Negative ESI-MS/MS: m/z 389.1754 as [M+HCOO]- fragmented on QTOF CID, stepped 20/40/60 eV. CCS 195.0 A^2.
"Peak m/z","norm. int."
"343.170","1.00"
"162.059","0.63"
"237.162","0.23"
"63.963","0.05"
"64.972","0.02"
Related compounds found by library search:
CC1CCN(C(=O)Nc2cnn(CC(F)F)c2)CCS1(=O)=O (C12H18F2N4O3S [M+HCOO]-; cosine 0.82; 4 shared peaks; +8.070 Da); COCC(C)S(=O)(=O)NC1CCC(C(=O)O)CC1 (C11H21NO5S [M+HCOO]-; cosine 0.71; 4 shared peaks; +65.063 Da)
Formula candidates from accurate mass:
C16H28N2O4S (+0.6 ppm), C9H28N8O2S2 (-1.4 ppm), C22H23F3 (+5.8 ppm), C14H25FN6OS (-6.6 ppm), C12H28N2O9 (-6.6 ppm); 49 CHNOPSFCl formulas within 10 ppm
Anyone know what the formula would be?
C16H28N2O4S
Formula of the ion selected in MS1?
C17H29N2O6S-
Which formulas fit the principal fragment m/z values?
343.170 C16H27N2O4S-, 237.162 C13H21N2O2-, 162.059 C6H12NO2S-
Canonical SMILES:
CC1CN(C(=O)NC2CCOC3(CCCC3)C2)CC(C)S1(=O)=O
Identity:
2,6-dimethyl-N-{6-oxaspiro[4.5]decan-9-yl}-1,1-dioxo-1lambda6-thiomorpholine-4-carboxamide
